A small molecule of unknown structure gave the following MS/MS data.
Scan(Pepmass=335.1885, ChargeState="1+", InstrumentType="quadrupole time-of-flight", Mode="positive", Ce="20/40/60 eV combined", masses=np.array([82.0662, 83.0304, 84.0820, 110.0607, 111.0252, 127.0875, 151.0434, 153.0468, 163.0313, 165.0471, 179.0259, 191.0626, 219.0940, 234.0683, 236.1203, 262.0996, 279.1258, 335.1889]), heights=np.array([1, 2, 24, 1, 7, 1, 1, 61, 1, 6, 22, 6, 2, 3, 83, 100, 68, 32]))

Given [M+H]+, one obtains M = 335.1885 - 1.0073 = 334.1812 Da.
A 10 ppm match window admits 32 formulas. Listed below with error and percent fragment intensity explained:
C10H23FN10S +0.1 ppm, 98%
C18H27N2O2P +0.6 ppm, 99%
C14H24F2N4O3 -1.3 ppm, 100%
C17H23FN4O2 +2.2 ppm, 100%
C17H26N4OS -4.5 ppm, 99%
Fragment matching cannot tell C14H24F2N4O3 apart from C17H23FN4O2; the correct formula is C17H23FN4O2 (+2.2 ppm, RDBE 8).
Explained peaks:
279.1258 C13H16FN4O2+, loss of butene (C4H8)
262.0996 C13H13FN3O2+, loss of C4H11N
236.1203 C12H15FN3O+, loss of C5H9NO
191.0626 C10H8FN2O+, loss of C7H16N2O
165.0471 C8H6FN2O+, loss of C9H18N2O
153.0468 C7H6FN2O+, loss of C10H18N2O
84.0820 C5H10N+, loss of C12H14FN3O2; tetrahydropyridinium (piperidine type)
Fragmentation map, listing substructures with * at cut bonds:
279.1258 *NC(=O)N1CCC(Nc2nc3cc(F)ccc3o2)CC1
262.0996 *C(=O)N1CCC(Nc2nc3cc(F)ccc3o2)CC1
236.1203 *N1CCC(Nc2nc3cc(F)ccc3o2)CC1
165.0471 *C(*)Nc1nc2cc(F)ccc2o1
We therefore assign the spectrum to CC(C)(C)NC(=O)N1CCC(Nc2nc3cc(F)ccc3o2)CC1, a compound of formula C17H23FN4O2.
